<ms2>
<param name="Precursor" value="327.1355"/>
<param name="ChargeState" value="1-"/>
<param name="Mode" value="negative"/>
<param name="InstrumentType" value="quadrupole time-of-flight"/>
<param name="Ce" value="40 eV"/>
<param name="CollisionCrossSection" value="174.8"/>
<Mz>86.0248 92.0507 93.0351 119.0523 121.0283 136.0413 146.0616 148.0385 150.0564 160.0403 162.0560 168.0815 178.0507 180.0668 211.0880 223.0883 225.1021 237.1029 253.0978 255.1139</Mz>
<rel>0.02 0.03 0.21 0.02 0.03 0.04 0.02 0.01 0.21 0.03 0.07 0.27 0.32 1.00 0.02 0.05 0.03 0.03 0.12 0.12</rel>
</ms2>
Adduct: [M-H]-
Candidate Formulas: C18H26ClFS (0.0 ppm), C13H23F3N2O2S (-1.4 ppm), C18H20N2O4 (+1.4 ppm), C8H22Cl2N10 (+6.6 ppm), C14H26ClFO5 (-7.6 ppm); 49 CHNOPSFCl formulas within 10 ppm
Formula: C18H20N2O4
Smiles: CC(Oc1cccc(C(=O)NCCO)c1)C(=O)Nc1ccccc1
Name: N-(2-hydroxyethyl)-3-[1-(phenylcarbamoyl)ethoxy]benzamide
